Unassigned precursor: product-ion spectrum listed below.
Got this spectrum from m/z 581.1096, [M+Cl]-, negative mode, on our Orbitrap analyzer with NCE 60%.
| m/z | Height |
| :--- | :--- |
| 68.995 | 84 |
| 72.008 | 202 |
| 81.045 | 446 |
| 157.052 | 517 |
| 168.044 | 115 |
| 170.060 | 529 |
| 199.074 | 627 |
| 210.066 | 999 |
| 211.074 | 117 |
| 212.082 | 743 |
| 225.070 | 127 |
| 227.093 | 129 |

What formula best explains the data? C25H22ClF3N6O3. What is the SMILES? Cc1ccn(-c2cc(Cl)ccc2C(Oc2cc(-c3ccc(CC(N)C(=O)O)cc3)nc(N)n2)C(F)(F)F)n1. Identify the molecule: Telotristat.
